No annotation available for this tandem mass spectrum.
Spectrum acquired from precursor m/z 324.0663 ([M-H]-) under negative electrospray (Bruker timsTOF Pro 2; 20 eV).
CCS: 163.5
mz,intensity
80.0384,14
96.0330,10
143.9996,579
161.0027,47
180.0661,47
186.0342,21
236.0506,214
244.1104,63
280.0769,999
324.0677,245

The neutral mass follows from [M-H]- as 324.0663 + 1.0073 = 325.0736 Da.
Mass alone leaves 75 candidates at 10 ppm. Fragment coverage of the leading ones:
C13H15N3O5S +1.0 ppm, 100%
C14H17ClN3O2P -3.4 ppm, 100%
C9H19F3NO4PS +3.5 ppm, 99%
C8H16ClN7O3S +3.7 ppm, 100%
Equal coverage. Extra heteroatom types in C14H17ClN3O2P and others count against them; C13H15N3O5S stands (+1.0 ppm, RDBE 8).
Assigned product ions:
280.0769 C12H14N3O3S-, loss of carbon dioxide (CO2)
236.0506 C10H10N3O2S-, loss of C3H4O3
180.0661 C9H10NO3-, loss of C4H4N2O2S
143.9996 C4H4N2O2S-, loss of C9H10NO3
Fragments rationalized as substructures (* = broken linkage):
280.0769 *c1ccccc1N(CCO)S(=O)(=O)c1cn[nH]c1C
236.0506 *c1ccccc1N(*)S(=O)(=O)c1cn[nH]c1C
180.0661 *N(CCO)c1ccccc1C(=O)O
143.9996 *S(=O)(=O)c1cn[nH]c1C
The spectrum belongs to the C13H15N3O5S compound O=S(=O)(c1cn[nH]c1C)N(CCO)c1ccccc1C(=O)O.
